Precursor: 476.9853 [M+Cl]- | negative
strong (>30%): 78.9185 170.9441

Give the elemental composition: C20H15BrN2O5. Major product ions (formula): 78.9185 Br-. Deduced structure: O=C(NN=Cc1ccc(COc2ccc(Br)cc2)o1)c1ccc2c(c1)OCO2. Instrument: Orbitrap ID-X, MSn scans merged into one pseudo-MS2. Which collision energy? stepped or merged NCE 15/20/40/60.
